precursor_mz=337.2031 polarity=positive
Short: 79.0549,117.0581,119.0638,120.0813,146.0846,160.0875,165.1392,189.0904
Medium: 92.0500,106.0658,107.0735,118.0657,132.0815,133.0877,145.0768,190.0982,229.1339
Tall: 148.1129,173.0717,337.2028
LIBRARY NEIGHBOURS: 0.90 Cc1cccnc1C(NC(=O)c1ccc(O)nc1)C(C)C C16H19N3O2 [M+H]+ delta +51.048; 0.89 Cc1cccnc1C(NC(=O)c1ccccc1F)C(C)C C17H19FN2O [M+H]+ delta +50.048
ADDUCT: [M+H]+
NEUTRAL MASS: 336.1950
CANDIDATE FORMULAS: C17H33FOS2 (+0.4 ppm), C20H24N4O (+2.4 ppm), C14H26F2N4O3 (-4.4 ppm); 25 CHNOPSFCl formulas within 10 ppm
FORMULA: C20H24N4O
SMILES: Cc1cccnc1C(NCc1cc(=O)n2cccc(C)c2n1)C(C)C
NAME: 9-methyl-2-({[2-methyl-1-(3-methylpyridin-2-yl)propyl]amino}methyl)-4H-pyrido[1,2-a]pyrimidin-4-one
INSTRUMENT: Bruker timsTOF Pro 2
COLLISION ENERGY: stepped 20/40/60 eV
CCS: 182.2
